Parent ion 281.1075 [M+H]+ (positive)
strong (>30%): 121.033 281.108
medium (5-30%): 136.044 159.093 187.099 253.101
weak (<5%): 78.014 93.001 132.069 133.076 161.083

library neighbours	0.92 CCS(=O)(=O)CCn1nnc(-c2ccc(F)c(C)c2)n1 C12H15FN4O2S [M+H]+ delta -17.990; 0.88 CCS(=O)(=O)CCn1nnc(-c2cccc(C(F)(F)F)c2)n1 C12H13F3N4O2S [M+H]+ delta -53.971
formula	C12H16N4O2S
precursor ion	C12H17N4O2S+
smiles	CCS(=O)(=O)CCn1nnc(-c2ccccc2C)n1
instrument	Bruker timsTOF Pro 2
collision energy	20 eV
ccs	161.7
